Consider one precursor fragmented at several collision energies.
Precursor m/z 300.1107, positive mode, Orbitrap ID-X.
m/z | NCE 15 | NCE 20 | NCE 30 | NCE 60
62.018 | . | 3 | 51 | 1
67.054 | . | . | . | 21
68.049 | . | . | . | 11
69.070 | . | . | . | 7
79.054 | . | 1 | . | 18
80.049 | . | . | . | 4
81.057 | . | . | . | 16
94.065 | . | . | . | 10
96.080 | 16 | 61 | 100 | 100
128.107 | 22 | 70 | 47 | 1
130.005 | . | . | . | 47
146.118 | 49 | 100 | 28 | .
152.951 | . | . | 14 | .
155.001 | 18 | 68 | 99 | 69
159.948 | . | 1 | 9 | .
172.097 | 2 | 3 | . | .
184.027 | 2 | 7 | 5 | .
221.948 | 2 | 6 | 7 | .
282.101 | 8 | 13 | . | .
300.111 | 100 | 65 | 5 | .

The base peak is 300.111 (C13H19ClN3O3+) when the collision energy is low and 96.080 (C6H10N+) when it is high.
Precursor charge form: [M+H]+. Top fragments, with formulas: 282.101 C13H17ClN3O2+; 155.001 C6H4ClN2O+; 146.118 C7H16NO2+; 128.107 C7H14NO+; 96.080 C6H10N+; 81.057 C5H7N+; 79.054 C6H7+; 68.049 C4H6N+. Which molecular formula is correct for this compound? C13H18ClN3O3. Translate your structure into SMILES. COCC1(O)CCN(C(=O)Nc2ccc(Cl)cn2)CC1.
